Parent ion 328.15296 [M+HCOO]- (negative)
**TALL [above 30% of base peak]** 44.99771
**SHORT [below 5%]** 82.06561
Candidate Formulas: C14H17N7 (+0.8 ppm), C12H26ClNO4 (-1.0 ppm), C11H26FN3S2 (-1.6 ppm), C13H27ClFNS (+3.8 ppm), C13H21F4NO (-4.1 ppm); 9 CHNOPSFCl formulas within 5 ppm
Formula: C14H17N7
Smiles: CCn1nnc(C)c1CNc1cnn(-c2ccccc2)n1
Instrument: Orbitrap ID-X
Collision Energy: NCE 60%
